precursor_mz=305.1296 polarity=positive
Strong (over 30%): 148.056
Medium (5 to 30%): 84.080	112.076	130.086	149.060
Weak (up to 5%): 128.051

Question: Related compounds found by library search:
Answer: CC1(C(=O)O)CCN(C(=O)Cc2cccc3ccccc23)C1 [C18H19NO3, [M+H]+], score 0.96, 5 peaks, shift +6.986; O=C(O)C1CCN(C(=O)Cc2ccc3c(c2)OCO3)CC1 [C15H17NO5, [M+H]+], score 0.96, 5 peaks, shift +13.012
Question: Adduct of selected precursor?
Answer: [M+H]+
Question: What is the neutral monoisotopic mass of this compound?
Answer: 304.1223
Question: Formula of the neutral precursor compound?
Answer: C16H17FN2O3
Question: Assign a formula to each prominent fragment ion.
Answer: 148.056 C9H7FN+, 130.086 C6H12NO2+, 112.076 C6H10NO+, 84.080 C5H10N+
Question: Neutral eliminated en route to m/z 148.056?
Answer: C7H11NO3
Question: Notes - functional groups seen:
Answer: carboxylic acid, amide, benzene ring, indole, pyrrolidine, aryl fluoride
Question: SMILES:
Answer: CC1(C(=O)O)CCN(C(=O)Cc2c[nH]c3cc(F)ccc23)C1
Question: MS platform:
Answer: Bruker timsTOF Pro 2
Question: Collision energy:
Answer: 40 eV
Question: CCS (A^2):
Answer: 171.4
